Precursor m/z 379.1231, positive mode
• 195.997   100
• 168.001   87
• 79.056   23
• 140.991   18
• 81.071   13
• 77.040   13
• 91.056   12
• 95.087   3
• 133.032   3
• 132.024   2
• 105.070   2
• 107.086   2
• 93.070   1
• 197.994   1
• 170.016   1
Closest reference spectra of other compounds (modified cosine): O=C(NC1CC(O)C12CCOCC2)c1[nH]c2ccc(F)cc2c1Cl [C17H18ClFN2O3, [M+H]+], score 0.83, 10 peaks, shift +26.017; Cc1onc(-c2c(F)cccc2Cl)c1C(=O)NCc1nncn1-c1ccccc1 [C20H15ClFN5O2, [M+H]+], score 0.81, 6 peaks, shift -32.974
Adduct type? [M+H]+
Molecular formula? C19H20ClFN2O3
For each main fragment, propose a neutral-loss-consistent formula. 195.997 C9H4ClFNO+, 168.001 C8H4ClFN+, 81.071 C6H9+
Which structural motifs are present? amide, benzene ring, aryl fluoride, aryl chloride
Suggested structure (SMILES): Cc1onc(-c2c(F)cccc2Cl)c1C(=O)NC1CCOC2(CCC2)C1
MS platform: Bruker timsTOF Pro 2
Collision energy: 60 eV
Collision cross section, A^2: 182.5
